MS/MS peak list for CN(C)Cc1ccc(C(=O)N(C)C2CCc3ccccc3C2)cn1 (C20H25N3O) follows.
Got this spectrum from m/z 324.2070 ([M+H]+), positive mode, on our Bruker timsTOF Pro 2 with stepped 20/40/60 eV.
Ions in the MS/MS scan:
LARGE: 324.209 [C20H26N3O+]
MEDIUM: 129.070 [C10H9+],108.045 [C6H6NO+],121.077 [C7H9N2+],130.078 [C10H10+],160.112 [C11H14N+],106.066 [C7H8N+],149.071 [C8H9N2O+]
SMALL: 94.066 [C6H8N+],92.050 [C6H6N+],279.150 [C18H19N2O+],115.055 [C9H7+],128.062 [C10H8+],120.045 [C7H6NO+],150.079 [C8H10N2O+],159.105 [C11H13N+]
CCS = 190.7
